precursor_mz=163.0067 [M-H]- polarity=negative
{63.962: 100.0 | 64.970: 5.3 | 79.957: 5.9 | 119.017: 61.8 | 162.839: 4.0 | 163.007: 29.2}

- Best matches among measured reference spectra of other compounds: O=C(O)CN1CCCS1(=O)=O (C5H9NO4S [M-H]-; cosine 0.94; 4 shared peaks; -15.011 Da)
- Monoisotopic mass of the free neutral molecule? 164.0143
- Candidate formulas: C8H5ClN2 (-0.9 ppm), C5H8O4S (-2.2 ppm), C6HFN4O (+3.3 ppm)
- What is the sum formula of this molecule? C5H8O4S
- Inferred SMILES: O=C(O)C1CCS(=O)(=O)C1
- Instrument: Orbitrap ID-X
- CE: merged NCE 20/30
